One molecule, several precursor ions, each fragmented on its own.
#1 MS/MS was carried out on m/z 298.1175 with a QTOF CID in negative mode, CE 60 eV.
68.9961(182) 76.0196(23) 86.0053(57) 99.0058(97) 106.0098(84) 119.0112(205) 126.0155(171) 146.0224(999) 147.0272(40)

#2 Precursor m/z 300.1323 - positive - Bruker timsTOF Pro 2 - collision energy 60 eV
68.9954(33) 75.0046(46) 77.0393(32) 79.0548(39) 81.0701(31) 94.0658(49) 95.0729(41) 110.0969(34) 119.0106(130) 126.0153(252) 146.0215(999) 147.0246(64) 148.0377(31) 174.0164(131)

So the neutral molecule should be 299.1248 from 298.1175 as [M-H]-, 299.1250 from 300.1323 as [M+H]+.
FORMULA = C14H16F3N3O
FRAGMENTS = from the [M-H]- precursor, 146.0224 C6H3F3N-, 126.0155 C6H2F2N-, 106.0098 C6HFN-, 68.9961 CF3-
SMILES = O=C(NC1CC12CCNCC2)c1cnccc1C(F)(F)F
